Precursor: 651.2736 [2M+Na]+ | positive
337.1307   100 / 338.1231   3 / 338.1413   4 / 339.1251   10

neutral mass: 314.1413
formula: C13H22N4O3S
instrument: Bruker timsTOF Pro 2
collision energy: stepped 20/40/60 eV
ccs: 256.8
